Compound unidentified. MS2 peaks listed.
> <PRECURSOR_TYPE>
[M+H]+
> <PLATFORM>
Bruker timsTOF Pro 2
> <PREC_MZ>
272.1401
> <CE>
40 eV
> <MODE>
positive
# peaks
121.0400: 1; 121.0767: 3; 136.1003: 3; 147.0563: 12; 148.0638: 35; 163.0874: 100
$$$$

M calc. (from [M+H]+): 272.1401 - 1.0073 = 271.1328 Da
Candidate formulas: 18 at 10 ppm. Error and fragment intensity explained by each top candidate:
C12H18FN3O3 -1.5 ppm, 92%
C15H17N3O2 +2.8 ppm, 100%
C8H14FN9O +8.4 ppm, 100%
C12H21N3O2S -9.7 ppm, 92%
Tie-break: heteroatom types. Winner C15H17N3O2 (+2.8 ppm, RDBE 9); runner-up C8H14FN9O needs more element kinds.
Top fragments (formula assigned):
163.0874 C9H11N2O+, loss of C6H7NO
148.0638 C8H8N2O+, loss of C7H10NO
147.0563 C8H7N2O+, loss of C7H11NO
136.1003 C8H12N2+, loss of C7H6NO2
121.0767 C7H9N2+, loss of C8H9NO2
Compound: CC(C)c1ccc(NC(=O)c2cc(C3CC3)on2)cn1; Formula: C15H17N3O2
